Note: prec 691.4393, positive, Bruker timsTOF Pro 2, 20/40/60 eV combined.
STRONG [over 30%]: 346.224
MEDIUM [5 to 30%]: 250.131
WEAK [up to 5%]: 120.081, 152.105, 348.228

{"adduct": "[2M+H]+", "neutral_mass": "345.2165", "formula": "C18H27N5O2", "fragments": "346.224 C18H28N5O2+, 250.131 C11H16N5O2+", "smiles": "COCCn1nnc2c1CC(c1nc(C(C)(C)C3CCC3)no1)CC2"}
